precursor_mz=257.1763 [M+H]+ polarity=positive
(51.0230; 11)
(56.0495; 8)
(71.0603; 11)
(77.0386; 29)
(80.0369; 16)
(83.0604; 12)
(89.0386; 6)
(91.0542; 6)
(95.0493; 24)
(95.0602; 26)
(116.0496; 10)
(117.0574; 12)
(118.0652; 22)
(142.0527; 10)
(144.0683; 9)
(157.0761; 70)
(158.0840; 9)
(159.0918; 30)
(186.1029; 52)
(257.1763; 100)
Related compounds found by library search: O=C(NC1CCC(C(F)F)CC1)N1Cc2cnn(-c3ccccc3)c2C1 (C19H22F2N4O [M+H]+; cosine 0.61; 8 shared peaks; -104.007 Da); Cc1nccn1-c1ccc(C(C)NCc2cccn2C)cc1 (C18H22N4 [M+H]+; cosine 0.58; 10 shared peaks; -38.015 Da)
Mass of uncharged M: 256.1688
Which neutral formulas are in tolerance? C15H20N4 (+0.9 ppm), C12H21FN4O (-3.6 ppm)
What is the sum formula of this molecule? C15H20N4
Assign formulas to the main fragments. 118.0652 C8H8N+, 91.0542 C7H7+, 89.0386 C7H5+, 77.0386 C6H5+
What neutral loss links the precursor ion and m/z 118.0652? C7H13N3
Putative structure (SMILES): CCN(c1ccccc1)c1cc(=NC)n(C)c(C)n1
Instrument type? Orbitrap ID-X, MSn scans merged into one pseudo-MS2
Collision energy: NCE 20/40/60/75 merged
